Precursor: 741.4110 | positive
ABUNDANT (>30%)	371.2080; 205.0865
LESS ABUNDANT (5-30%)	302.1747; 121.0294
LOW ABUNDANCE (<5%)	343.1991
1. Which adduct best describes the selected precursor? [2M+H]+
2. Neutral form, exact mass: 370.2005
3. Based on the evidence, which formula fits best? C20H26N4O3
4. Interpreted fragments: 371.2080 C20H27N4O3+; 302.1747 C18H24NO3+; 205.0865 C12H13O3+
5. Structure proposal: C1C(Cn2ccnn2)CCCN1C(=O)c1ccc(OC2CCOCC2)cc1
6. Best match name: 1-[4-(oxan-4-yloxy)benzoyl]-3-[(1H-1,2,3-triazol-1-yl)methyl]piperidine
7. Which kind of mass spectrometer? Bruker timsTOF Pro 2
8. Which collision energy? 40 eV
9. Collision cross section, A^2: 274.5
